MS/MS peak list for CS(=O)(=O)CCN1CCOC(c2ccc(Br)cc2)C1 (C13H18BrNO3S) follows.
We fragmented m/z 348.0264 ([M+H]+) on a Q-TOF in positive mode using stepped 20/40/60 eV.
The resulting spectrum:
348.027:999[C13H19BrNO3S+] 130.066:187[C9H8N+] 209.992:180[C9H9BrN+] 241.011:128[C10H12BrNO+] 222.999:68[C10H10BrN+] 131.074:62[C9H9N+] 196.984:57[C8H8BrN+] 254.018:54[C11H13BrNO+] 207.976:51[C9H7BrN+] 150.059:50[C5H12NO2S+] 158.097:47[C11H12N+] 238.024:42[C11H13BrN+] 302.993:37[C11H14BrNO2S+] 224.008:35[C10H11BrN+] 174.092:29[C11H12NO+] 268.033:28[C12H15BrNO+]
